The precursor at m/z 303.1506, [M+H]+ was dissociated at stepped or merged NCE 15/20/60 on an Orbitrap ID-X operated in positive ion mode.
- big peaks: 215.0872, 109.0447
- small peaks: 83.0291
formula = C17H19FN2O2
fragments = 215.0872 C14H12FO+; 109.0447 C7H6F+
class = Organic acids and derivatives > Carboxylic acids and derivatives > Amino acids, peptides, and analogues
groups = amide, secondary amine, benzene ring, aryl fluoride
smiles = O=C(N)C(C)NCc1ccc(OCc2cccc(F)c2)cc1
name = Safinamide
